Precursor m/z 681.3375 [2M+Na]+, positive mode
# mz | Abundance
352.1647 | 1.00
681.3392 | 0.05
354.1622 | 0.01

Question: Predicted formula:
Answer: C18H23N3O3
Question: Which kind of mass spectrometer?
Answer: Bruker timsTOF Pro 2
Question: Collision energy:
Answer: 20/40/60 eV combined
Question: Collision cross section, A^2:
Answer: 252.5
